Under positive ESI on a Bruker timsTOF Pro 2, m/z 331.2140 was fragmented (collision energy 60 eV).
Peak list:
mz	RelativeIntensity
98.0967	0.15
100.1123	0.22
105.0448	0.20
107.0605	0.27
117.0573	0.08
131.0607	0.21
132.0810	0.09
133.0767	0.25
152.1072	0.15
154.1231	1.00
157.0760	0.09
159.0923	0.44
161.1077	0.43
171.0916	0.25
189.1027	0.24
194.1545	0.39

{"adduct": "[M+H]+", "formula": "C18H26N4O2", "smiles": "CC1CCCN(C(=O)C2CCN(c3ccnc(C(N)=O)c3)CC2)C1"}
